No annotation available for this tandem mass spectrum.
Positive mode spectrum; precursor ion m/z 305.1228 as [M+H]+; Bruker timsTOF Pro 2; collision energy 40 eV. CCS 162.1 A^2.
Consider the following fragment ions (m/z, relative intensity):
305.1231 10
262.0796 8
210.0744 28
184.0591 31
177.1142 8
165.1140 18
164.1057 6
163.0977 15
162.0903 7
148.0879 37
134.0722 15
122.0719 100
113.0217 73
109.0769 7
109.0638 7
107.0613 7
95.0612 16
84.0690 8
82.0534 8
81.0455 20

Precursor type [M+H]+; M(neutral) = 305.1228 - 1.0073 = 304.1155 Da.
40 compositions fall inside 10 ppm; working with C12H15F3N4O2 (+2.7 ppm; RDBE 6).
Consistent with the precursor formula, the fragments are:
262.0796 C10H11F3N3O2+, loss of C2H5N
210.0744 C8H11F3NO2+, loss of C4H5N3
184.0591 C6H9F3NO2+, loss of C6H7N3
165.1140 C8H13N4+, loss of C4H3F3O2
163.0977 C8H11N4+, loss of C4H5F3O2
113.0217 C3H4F3O+, loss of C9H12N4O
84.0690 C4H8N2+, loss of C8H8F3N2O2
82.0534 C4H6N2+, loss of C8H10F3N2O2
Each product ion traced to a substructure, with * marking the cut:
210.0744 *CCN(CC*)C(=O)COCC(F)(F)F
165.1140 *N1CCN(c2cnccn2)CC1
163.0977 *N1CCN(c2cnccn2)CC1
113.0217 *COCC(F)(F)F
Our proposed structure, O=C(COCC(F)(F)F)N1CCN(c2cnccn2)CC1, matches the formula C12H15F3N4O2.
